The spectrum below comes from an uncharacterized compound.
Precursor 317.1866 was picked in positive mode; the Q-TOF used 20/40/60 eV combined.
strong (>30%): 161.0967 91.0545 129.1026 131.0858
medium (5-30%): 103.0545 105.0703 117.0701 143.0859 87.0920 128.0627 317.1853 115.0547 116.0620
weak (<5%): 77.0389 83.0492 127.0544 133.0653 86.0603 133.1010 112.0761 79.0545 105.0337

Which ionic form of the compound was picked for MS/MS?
[M+H]+
What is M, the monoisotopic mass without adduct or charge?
316.1787
Which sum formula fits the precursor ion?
C18H25N2O3+
Peak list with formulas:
161.0967 C11H13O+; 131.0858 C10H11+; 129.1026 C6H13N2O+; 103.0545 C8H7+; 91.0545 C7H7+
Composition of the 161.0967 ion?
C11H13O+
What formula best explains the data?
C18H24N2O3
Give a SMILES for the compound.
CC(=O)N1CCN(C(=O)C2(c3ccccc3)CCOCC2)CC1
